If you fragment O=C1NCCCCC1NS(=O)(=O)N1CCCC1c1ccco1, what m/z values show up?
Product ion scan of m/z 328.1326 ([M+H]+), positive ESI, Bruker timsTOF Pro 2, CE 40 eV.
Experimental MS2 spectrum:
77.0396 [9] C6H5+
84.0816 [23] C5H10N+
91.0552 [14] C7H7+
93.0707 [29] C7H9+
95.0499 [21] C6H7O+
103.0551 [42] C8H7+
111.0928 [23] C6H11N2+
121.0657 [95] C8H9O+
129.1033 [10] C6H13N2O+
138.0926 [48] C8H12NO+
163.0548 [22]
191.0497 [100]
Collision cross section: 166.7
